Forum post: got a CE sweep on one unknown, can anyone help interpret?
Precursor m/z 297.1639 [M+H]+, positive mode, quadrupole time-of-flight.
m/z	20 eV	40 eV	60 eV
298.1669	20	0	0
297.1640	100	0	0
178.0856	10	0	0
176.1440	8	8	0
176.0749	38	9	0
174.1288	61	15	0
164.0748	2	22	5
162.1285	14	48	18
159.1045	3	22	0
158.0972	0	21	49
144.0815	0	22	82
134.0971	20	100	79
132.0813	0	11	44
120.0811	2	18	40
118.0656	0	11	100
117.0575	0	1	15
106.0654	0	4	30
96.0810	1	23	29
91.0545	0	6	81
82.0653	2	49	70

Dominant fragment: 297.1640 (C15H25N2O2S+) at low energy, 118.0656 (C8H8N+) at high energy.
formula: C15H24N2O2S
smiles: CCC1CN(C)c2ccccc2CN1CCS(C)(=O)=O
name: 3-ethyl-4-(2-methanesulfonylethyl)-1-methyl-2,3,4,5-tetrahydro-1H-1,4-benzodiazepine
